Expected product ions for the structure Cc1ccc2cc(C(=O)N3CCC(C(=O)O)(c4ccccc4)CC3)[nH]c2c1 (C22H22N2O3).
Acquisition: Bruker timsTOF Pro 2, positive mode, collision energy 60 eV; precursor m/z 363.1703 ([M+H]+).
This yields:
over 30%: 103.054 130.066 158.061
5 to 30%: 77.038 91.055 117.070 128.062 143.086
up to 5%: 105.070 115.054 127.055 131.085 144.081 160.113
CCS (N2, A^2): 191.9
